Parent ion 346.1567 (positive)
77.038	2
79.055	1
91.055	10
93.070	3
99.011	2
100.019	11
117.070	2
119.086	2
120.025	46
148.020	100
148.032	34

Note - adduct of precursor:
[M+H]+
What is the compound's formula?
C18H20FN3O3
Main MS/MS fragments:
148.020 C8H3FNO+, 120.025 C7H3FN+
Compound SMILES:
N#Cc1cc(C(=O)N2CCC(C3CCC(C(N)=O)O3)CC2)ccc1F
Which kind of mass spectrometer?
Bruker timsTOF Pro 2
Collision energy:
60 eV
Collision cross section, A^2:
178.9
